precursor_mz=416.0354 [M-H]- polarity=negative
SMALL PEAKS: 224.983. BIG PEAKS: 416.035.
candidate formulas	C16H14F3N3O3S2 (-0.5 ppm), C18H18ClF2NO2S2 (-2.1 ppm), C19H13FNO7P (+3.1 ppm), C19H14ClFN3O3P (-4.5 ppm); 129 CHNOPSFCl formulas within 5 ppm
formula	C16H14F3N3O3S2
smiles	Cn1nc(-c2cccs2)cc1CNS(=O)(=O)c1ccc(OC(F)(F)F)cc1
instrument	Orbitrap ID-X
collision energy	20% (normalized)
